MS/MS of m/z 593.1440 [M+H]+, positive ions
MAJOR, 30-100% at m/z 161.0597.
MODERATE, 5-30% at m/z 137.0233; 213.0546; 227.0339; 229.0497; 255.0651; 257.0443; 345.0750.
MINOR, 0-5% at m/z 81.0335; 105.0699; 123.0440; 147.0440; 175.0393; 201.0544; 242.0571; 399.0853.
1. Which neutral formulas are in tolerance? C18H30ClFN6O11S (+0.2 ppm), C34H24O10 (-0.4 ppm), C16H29FN8O11S2 (-2.4 ppm), C20H33ClN2O14S (+4.4 ppm); 459 CHNOPSFCl formulas within 5 ppm
2. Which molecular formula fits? C34H24O10
3. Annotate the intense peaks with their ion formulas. 257.0443 C14H9O5+, 161.0597 C10H9O2+, 137.0233 C7H5O3+
4. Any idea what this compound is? Mulberrofuran q
5. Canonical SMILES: CC12CC(c3ccc(O)cc3O1)C13OC1(c1ccc(O)cc1O)Oc1cc(-c4cc5ccc(O)cc5o4)cc(O)c1C3C2=O
6. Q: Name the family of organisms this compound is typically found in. Moraceae
7. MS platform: Orbitrap ID-X
8. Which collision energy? 60% (normalized)
